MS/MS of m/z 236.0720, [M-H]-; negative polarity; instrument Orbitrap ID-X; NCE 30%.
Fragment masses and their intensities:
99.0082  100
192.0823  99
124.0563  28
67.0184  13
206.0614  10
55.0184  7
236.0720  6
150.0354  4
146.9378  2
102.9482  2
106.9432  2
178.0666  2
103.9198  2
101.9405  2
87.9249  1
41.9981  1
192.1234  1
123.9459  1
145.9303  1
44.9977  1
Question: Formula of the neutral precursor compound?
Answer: C12H12FNO3
Question: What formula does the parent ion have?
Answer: C12H11FNO3-
Question: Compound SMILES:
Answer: Cc1ccc(N2CC(C(=O)O)CC2=O)cc1F
